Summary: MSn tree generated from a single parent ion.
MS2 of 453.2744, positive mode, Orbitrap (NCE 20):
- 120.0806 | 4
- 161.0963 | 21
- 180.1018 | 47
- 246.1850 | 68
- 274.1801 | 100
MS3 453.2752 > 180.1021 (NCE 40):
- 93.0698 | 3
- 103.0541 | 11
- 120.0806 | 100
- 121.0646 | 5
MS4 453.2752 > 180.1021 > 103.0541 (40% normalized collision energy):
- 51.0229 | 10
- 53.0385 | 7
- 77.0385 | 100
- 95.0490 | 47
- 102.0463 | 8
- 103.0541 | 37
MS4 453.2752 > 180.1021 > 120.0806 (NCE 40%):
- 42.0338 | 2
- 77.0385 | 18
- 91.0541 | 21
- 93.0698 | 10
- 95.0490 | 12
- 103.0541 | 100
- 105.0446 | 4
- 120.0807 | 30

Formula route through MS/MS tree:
C27H37N2O4+ -(C17H23NO2)-> C10H14NO2+ -(C2H7NO2)-> C8H7+
C27H37N2O4+ -(C17H23NO2)-> C10H14NO2+ -(C2H4O2)-> C8H10N+
ADDUCT: [M+H]+
FORMULA: C27H36N2O4
SMILES: c1cc(C(C)(C)C)ccc1C(=O)NC(CC(C)C)C(=O)NC(Cc1ccccc1)C(=O)OC
